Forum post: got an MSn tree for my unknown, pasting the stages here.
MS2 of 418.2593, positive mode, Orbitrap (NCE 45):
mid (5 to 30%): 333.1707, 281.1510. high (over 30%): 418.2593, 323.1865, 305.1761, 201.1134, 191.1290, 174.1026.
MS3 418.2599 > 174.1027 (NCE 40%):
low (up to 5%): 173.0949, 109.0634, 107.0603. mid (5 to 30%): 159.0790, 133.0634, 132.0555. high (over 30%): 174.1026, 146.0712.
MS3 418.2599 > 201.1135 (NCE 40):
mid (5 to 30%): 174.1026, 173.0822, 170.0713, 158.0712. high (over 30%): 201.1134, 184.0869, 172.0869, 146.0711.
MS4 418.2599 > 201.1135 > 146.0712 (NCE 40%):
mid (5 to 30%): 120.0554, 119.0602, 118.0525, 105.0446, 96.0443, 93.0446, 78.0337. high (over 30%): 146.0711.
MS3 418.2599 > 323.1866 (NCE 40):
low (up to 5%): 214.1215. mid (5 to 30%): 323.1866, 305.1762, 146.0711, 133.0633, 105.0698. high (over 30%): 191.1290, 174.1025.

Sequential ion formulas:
C25H32N5O+ -(C15H20N2O)-> C10H12N3+
C25H32N5O+ -(C14H19NO)-> C11H13N4+ -(C3H5N)-> C8H8N3+
C25H32N5O+ -(C6H9N)-> C19H23N4O+
Question: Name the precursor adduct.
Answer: [M+H]+
Question: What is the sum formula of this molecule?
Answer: C25H31N5O
Question: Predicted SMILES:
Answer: C1CCCC1NC1=Nc2ncccc2NC12CCCN(C(=O)CCc1ccccc1)C2
